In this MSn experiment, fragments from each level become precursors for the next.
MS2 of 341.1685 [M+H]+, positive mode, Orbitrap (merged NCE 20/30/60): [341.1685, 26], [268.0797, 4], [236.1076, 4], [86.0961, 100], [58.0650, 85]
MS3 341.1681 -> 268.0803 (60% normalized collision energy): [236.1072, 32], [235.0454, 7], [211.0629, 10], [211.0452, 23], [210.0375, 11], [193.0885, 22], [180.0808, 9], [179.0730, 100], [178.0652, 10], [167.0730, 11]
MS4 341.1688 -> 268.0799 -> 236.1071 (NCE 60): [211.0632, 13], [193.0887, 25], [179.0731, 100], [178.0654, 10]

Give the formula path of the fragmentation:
C20H25N2OS+ -(C4H11N)-> C16H14NOS+ -(S)-> C16H14NO+
1. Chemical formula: C20H24N2OS
2. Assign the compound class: Phenothiazines
3. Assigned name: Propionylpromazine
4. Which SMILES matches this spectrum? CCC(=O)c1ccc2c(c1)N(CCCN(C)C)c1ccccc1S2
